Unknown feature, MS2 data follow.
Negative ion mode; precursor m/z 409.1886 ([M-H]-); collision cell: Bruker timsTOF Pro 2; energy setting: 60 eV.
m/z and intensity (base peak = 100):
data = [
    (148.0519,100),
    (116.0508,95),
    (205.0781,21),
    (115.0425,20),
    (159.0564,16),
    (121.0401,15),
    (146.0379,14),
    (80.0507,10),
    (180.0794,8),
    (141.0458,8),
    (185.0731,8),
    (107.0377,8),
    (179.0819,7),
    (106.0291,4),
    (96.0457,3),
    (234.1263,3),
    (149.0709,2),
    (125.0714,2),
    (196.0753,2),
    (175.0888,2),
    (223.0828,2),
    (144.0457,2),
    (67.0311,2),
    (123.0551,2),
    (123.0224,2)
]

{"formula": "C22H26N4O4", "groups": "amide, methoxy, benzene ring, indole, piperidine", "smiles": "COC1(c2nc(C3CCOCC3)no2)CCN(C(=O)c2cc3ccccc3[nH]2)CC1", "name": "2-{4-methoxy-4-[3-(oxan-4-yl)-1,2,4-oxadiazol-5-yl]piperidine-1-carbonyl}-1H-indole"}
